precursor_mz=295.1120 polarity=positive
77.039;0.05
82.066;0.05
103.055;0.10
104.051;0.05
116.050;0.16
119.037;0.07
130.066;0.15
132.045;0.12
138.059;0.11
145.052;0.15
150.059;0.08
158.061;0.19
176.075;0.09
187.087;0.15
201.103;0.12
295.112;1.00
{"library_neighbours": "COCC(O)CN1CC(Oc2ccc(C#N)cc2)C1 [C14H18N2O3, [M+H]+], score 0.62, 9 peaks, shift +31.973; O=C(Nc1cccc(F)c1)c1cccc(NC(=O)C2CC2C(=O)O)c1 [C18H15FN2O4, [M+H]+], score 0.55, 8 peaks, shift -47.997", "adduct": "[M+H]+", "neutral_mass": "294.1038", "candidate_formulas": "C8H17F3N2O6 (+2.9 ppm), C14H18N2O3S (+3.1 ppm), C16H19ClO3 (+8.3 ppm); 38 CHNOPSFCl formulas within 10 ppm", "formula": "C14H18N2O3S", "fragments": "187.087 C11H11N2O+; 158.061 C10H8NO+; 145.052 C9H7NO+; 130.066 C9H8N+; 116.050 C8H6N+", "smiles": "CCS(=O)(=O)CCN1CC(Oc2ccc(C#N)cc2)C1", "instrument": "Bruker timsTOF Pro 2", "collision_energy": "20/40/60 eV combined", "ccs": "177.7"}
